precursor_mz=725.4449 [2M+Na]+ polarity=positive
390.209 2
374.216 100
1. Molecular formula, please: C17H29N5O3
2. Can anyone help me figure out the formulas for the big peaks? 374.216 C17H29N5NaO3+
3. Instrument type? Bruker timsTOF Pro 2
4. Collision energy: 20 eV
5. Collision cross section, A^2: 248.5
